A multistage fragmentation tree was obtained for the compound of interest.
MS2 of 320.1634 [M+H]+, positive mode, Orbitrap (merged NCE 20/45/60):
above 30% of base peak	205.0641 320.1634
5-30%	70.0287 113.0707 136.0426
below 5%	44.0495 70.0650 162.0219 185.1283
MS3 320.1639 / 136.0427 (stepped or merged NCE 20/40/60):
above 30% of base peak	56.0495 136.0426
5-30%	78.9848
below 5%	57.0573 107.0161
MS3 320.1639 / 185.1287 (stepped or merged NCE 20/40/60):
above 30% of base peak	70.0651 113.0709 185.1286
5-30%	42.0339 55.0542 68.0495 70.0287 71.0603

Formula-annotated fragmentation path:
C13H26N3O4S+, minus C9H16N2O2 gives C4H10NO2S+
C13H26N3O4S+, minus C4H9NO2S gives C9H17N2O2+
FORMULA	C13H25N3O4S
SMILES	CC1(C)COCCN1CCNC(=O)N1CCS(=O)(=O)CC1
